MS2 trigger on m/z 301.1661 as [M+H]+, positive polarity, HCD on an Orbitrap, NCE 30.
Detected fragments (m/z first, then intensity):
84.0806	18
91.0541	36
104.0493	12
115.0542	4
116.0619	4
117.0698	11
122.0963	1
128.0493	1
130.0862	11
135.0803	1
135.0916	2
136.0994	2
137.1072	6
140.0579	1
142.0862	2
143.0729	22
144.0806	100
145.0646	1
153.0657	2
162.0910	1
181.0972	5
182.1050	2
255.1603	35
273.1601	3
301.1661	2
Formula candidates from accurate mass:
C16H20N4O2 (+0.7 ppm), C10H26Cl2N6 (-2.6 ppm), C13H24ClF3N2 (+2.7 ppm), C8H24N6O4S (+2.8 ppm), C11H20F4N4O (+5.0 ppm); 13 CHNOPSFCl formulas within 5 ppm
What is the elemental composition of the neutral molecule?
C16H20N4O2
How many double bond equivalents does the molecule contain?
9
Predicted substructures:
carboxylic acid, tertiary amine, benzene ring, piperidine
Translate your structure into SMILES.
O=C(O)C1CCCCN1Cc1cn(Cc2ccccc2)nn1
